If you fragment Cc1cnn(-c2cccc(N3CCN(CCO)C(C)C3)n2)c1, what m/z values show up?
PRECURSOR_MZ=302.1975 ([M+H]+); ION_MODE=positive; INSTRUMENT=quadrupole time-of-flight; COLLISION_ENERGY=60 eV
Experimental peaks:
strong (>30%): 78.0342 [C5H4N+] 93.0448 [C5H5N2+] 118.0528 [C7H6N2+] 119.0608 [C7H7N2+] 120.0685 [C7H8N2+] 131.0608 [C8H7N2+] 132.0678 [C8H8N2+] 133.0742 158.0733 [C9H8N3+] 185.0833 [C10H9N4+] 199.0987 [C11H11N4+] 225.1144 [C13H13N4+]
